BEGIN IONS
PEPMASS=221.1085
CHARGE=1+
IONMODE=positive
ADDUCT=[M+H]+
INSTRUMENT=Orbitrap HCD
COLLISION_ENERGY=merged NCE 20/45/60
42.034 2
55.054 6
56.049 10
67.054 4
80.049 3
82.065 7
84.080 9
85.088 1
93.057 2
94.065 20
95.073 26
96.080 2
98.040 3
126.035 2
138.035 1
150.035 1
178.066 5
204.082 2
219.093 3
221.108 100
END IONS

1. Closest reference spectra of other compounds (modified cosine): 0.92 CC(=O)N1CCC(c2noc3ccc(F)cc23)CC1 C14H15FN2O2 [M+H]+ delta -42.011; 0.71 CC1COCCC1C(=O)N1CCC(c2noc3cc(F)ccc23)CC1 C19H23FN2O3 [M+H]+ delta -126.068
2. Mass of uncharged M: 220.1012
3. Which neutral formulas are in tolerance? C12H13FN2O (+0.1 ppm), C14H17Cl (-3.0 ppm)
4. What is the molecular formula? C12H13FN2O
5. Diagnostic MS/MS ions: 84.080 = tetrahydropyridinium (piperidine type)
6. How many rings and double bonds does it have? 7
7. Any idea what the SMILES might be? n1oc2cc(F)ccc2c1C1CCNCC1
